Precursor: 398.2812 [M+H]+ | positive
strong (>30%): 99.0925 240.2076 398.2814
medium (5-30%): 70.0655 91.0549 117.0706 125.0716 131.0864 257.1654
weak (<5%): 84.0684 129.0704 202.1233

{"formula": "C24H35N3O2", "precursor_ion": "C24H36N3O2+", "fragments": "257.1654 C16H21N2O+; 240.2076 C13H26N3O+; 131.0864 C10H11+; 99.0925 C5H11N2+; 91.0549 C7H7+", "diagnostic_ions": "91.0549 = benzyl/tropylium", "rdbe": "9", "smiles": "CC1CCCC(NC(=O)CN2CCN(C(=O)CC3CC3c3ccccc3)CC2)C1", "instrument": "Bruker timsTOF Pro 2", "collision_energy": "stepped 20/40/60 eV", "ccs": "203.9"}
